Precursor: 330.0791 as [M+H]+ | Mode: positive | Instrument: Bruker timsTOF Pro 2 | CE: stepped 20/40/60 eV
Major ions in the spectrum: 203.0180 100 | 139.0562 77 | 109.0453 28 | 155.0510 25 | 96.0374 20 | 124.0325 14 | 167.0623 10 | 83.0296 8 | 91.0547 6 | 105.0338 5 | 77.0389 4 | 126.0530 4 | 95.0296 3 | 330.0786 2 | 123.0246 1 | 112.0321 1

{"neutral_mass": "329.0709", "precursor_ion": "C12H16F4NO3S+", "fragments": "203.0180 C8H8FO3S+, 109.0453 C7H6F+, 96.0374 C6H5F+", "diagnostic_ions": "109.0453 = fluorobenzyl, 77.0389 = phenyl", "formula": "C12H15F4NO3S", "rdbe": "4", "groups": "methoxy; sulfonamide; benzene ring; trifluoromethyl; aryl fluoride", "smiles": "COc1ccc(S(=O)(=O)N(C)CCC(F)(F)F)c(C)c1F"}
